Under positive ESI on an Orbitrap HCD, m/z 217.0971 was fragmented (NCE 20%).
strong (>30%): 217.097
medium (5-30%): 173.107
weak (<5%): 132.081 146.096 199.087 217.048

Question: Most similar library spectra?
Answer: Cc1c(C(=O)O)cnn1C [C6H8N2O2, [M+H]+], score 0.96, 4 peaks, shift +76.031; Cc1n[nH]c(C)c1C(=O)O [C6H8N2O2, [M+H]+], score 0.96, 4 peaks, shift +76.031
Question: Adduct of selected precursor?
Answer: [M+H]+
Question: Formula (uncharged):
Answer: C12H12N2O2
Question: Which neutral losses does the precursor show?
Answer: CO2 (carbon dioxide) to 173.107
Question: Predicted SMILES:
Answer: Cc1ccccc1-n1ncc(C(=O)O)c1C
